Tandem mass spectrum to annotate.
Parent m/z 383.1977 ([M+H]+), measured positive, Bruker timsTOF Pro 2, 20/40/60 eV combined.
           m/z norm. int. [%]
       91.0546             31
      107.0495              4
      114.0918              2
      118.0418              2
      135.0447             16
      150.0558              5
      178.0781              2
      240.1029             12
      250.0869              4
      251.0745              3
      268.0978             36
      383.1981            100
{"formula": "C22H26N2O4", "groups": "carboxylic acid; amide; tertiary amine; benzene ring; morpholine", "smiles": "CC1CN(Cc2ccc(C(=O)NCc3ccc(C(=O)O)cc3)cc2)CC(C)O1"}
